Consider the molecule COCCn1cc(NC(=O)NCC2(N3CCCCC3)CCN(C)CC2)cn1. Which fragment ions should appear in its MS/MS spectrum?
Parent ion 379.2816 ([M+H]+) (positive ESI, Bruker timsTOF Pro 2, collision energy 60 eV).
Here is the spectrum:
+++ (>30%): 110.097	136.052	168.078 | ++ (5-30%): 79.055	80.050	82.066	84.082	86.097	94.066	95.074	96.082	108.082	109.040	140.083	153.104 | + (<5%): 77.039	81.058	81.070	108.056	142.099
